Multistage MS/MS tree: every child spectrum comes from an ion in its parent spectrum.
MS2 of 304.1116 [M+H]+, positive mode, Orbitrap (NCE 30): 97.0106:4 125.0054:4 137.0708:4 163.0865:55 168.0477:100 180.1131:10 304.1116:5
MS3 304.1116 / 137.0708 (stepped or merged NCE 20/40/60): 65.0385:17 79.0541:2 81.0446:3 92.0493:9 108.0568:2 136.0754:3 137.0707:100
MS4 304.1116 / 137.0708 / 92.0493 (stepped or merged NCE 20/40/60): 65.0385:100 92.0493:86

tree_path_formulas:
C15H18N3O2S+, minus C8H9NOS gives C7H9N2O+, minus CH3NO gives C6H6N+
Give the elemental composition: C15H17N3O2S. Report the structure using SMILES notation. O=C(Cc1cccs1)NCCn1nc2c(cc1=O)CCC2.
